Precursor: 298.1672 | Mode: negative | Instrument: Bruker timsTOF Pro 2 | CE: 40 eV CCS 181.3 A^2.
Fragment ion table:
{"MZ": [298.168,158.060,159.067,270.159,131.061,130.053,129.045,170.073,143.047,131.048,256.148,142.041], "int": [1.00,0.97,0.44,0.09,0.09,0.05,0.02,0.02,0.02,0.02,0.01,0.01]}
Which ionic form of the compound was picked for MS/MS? [M-H]-
Monoisotopic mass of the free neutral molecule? 299.1746
Which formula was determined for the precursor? C16H20N5O-
Fragment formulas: 270.159 C16H20N3O-, 159.067 C8H7N4-, 158.060 C10H8NO-
m/z 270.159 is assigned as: C16H20N3O-
Can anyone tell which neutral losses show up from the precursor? N2 (nitrogen) to 270.159
Which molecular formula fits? C16H21N5O
Double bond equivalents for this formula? 9
Substructures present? amide; secondary amine; benzene ring; piperidine
Proposed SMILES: O=C(CCC1CCNCC1)Nc1ccc(-c2ncn[nH]2)cc1
Identify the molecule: 3-(piperidin-4-yl)-N-[4-(4H-1,2,4-triazol-3-yl)phenyl]propanamide
